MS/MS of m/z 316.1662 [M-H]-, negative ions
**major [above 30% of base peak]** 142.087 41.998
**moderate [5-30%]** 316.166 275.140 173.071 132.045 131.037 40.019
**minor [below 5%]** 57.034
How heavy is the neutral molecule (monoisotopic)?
317.1739
Formula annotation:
C17H23N3O3
Which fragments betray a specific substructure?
41.998 = cyanate
Moieties:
alcohol, urea, benzene ring
Structure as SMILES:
Cc1noc(-c2ccccc2)c1NC(=O)NC(C)(C)C(C)(C)O
Instrument:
Orbitrap ID-X, MSn scans merged into one pseudo-MS2
CE:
merged NCE 20/30/40/60
